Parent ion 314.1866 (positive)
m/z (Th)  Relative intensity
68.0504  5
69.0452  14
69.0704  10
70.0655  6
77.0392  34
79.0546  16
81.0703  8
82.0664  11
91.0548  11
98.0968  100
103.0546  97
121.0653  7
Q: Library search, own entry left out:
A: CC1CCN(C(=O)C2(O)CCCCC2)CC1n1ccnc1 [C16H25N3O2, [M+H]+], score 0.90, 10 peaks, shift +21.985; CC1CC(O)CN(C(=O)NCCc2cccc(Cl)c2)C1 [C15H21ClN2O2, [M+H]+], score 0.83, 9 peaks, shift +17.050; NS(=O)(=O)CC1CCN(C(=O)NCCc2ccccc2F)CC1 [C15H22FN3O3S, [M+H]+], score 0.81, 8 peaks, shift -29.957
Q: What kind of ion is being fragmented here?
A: [M+H]+
Q: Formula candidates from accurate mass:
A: C10H25ClFN7O (0.0 ppm), C18H23N3O2 (+0.9 ppm), C8H24FN9OS (-4.9 ppm), C12H25F2N3O4 (-6.4 ppm); 26 CHNOPSFCl formulas within 10 ppm
Q: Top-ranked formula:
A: C18H23N3O2
Q: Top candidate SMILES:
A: CC1CCN(C(=O)C(O)Cc2ccccc2)CC1n1ccnc1
Q: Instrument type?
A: Bruker timsTOF Pro 2
Q: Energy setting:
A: 60 eV
Q: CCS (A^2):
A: 168.6
